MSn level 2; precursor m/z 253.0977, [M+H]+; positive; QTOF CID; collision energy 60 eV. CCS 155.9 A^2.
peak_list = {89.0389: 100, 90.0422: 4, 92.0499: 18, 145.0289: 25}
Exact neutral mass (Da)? 252.0899. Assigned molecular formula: C15H12N2O2. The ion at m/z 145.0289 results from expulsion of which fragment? C6H8N2. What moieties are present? amide, benzene ring, pyridine, furan. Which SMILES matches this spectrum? c1cccc2oc(C(=O)Nc3ccc(C)cn3)cc12.
